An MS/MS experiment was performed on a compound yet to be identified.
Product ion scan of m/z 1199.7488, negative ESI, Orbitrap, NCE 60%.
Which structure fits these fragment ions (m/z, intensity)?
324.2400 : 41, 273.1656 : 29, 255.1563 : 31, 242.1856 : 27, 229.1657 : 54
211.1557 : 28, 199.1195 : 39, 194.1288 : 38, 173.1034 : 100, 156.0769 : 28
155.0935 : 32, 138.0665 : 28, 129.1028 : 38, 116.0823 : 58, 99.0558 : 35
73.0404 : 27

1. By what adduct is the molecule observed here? [M+HCOO]-
2. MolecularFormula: C52H98N16O13
3. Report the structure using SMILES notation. O=C(NC(CCN)C(=O)NC1CCNC(=O)C(C(C)O)NC(=O)C(CCN)NC(=O)C(CCN)NC(=O)C(CC(C)C)NC(=O)C(CC(C)C)NC(=O)C(CCN)NC1=O)C(NC(=O)C(CCN)NC(=O)CCCC(C)CC)C(C)O
4. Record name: colistin
5. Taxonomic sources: Rhizopus arrhizus
